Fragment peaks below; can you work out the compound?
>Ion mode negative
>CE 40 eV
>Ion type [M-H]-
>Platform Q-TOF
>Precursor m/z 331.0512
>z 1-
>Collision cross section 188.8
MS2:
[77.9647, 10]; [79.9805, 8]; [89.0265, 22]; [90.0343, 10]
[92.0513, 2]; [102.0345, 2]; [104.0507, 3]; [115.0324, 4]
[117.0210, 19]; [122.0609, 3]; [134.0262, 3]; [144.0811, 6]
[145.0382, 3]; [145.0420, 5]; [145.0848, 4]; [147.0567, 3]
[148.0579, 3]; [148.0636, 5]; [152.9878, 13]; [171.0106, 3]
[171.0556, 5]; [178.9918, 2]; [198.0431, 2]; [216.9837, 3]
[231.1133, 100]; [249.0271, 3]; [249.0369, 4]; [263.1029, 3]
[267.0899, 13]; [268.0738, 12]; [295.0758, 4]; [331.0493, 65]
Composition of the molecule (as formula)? C13H17ClN2O4S. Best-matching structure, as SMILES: CN(CC1CCCO1)C(=O)c1ccc(S(N)(=O)=O)cc1Cl.
